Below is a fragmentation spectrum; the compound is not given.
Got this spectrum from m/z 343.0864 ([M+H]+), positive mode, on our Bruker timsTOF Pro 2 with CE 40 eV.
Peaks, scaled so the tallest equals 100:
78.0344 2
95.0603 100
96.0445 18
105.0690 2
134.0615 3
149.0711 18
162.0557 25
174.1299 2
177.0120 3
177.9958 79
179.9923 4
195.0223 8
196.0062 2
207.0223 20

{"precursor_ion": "C16H15N4O3S+", "formula": "C16H14N4O3S", "rdbe": "12", "name": "3-{[2-(furan-3-yl)-1,3-thiazol-4-yl]formamido}-N-(pyridin-4-yl)propanamide", "smiles": "O=C(CCNC(=O)c1csc(-c2ccoc2)n1)Nc1ccncc1"}
